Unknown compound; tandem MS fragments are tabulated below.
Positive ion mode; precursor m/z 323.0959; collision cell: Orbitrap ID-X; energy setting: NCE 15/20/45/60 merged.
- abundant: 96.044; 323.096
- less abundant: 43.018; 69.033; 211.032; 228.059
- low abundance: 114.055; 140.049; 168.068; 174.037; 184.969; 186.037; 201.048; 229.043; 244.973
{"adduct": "[M+H]+", "formula": "C17H14N4OS", "groups": "aniline nitrogen; benzene ring; thiophene; pyrimidine", "smiles": "Cc1ocnc1CNc1ncnc2sc(-c3ccccc3)cc12"}
